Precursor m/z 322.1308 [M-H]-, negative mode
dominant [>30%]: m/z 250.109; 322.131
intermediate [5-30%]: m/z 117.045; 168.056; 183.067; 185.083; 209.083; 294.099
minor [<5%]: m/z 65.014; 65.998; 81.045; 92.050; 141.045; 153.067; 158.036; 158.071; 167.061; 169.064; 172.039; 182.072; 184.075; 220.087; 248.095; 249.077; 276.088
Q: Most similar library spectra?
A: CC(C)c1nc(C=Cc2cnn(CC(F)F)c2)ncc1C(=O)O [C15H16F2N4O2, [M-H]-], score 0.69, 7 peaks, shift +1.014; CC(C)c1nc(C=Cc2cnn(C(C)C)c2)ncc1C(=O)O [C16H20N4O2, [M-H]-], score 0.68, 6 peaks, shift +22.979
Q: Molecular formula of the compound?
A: C17H17N5O2
Q: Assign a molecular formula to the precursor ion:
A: C17H16N5O2-
Q: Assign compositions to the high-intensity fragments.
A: 294.099 C15H12N5O2-, 250.109 C14H12N5-, 185.083 C10H9N4-, 183.067 C10H7N4-, 168.056 C10H6N3-
Q: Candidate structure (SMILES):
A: CCOC(=O)c1cnn(-c2cc(Nc3ccccc3)ncn2)c1C
Q: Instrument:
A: Orbitrap ID-X
Q: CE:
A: NCE 20/45/60 merged
